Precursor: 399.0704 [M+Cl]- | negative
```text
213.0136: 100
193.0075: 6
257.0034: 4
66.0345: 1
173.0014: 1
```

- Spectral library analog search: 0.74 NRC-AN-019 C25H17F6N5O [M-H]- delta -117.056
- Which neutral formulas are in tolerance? C16H14F6N2O (-0.1 ppm), C14H24Cl2F2O4 (-2.7 ppm), C12H21F4N2O2PS (+3.4 ppm), C11H18ClFN8OS (+3.6 ppm), C14H19F6O2P (-4.6 ppm); 62 CHNOPSFCl formulas within 5 ppm
- What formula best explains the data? C16H14F6N2O
- Propose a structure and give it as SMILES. O=C(NCCCn1cccc1)c1cc(C(F)(F)F)cc(C(F)(F)F)c1
- Instrument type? Orbitrap ID-X
- Which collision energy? NCE 60%
